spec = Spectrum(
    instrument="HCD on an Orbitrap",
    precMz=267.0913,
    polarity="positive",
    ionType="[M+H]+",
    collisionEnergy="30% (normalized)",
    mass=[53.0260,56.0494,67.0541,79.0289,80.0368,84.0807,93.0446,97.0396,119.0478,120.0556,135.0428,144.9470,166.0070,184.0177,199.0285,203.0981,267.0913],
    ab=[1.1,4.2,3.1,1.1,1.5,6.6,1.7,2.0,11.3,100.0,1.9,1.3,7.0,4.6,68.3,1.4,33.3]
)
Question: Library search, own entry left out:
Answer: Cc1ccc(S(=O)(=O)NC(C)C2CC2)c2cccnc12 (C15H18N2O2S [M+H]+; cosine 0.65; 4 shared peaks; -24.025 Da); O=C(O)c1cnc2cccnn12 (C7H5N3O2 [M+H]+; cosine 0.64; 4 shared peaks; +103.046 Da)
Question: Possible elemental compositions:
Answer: C9H8F2N8 (+0.1 ppm), C11H20ClO3P (+0.6 ppm), C11H11F5N2 (-0.8 ppm), C11H14N4O2S (+1.0 ppm), C6H15ClN8S (+4.3 ppm); 11 CHNOPSFCl formulas within 5 ppm
Question: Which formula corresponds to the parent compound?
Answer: C11H14N4O2S
Question: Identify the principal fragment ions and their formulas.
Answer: 199.0285 C6H7N4O2S+; 166.0070 C6H4N3OS+; 120.0556 C6H6N3+; 119.0478 C6H5N3+; 84.0807 C5H10N+
Question: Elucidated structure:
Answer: CCC1CC1NS(=O)(=O)c1cnc2cccnn12
Question: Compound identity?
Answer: N-[(1R,2R)-2-ethylcyclopropyl]imidazo[1,2-b]pyridazine-3-sulfonamide
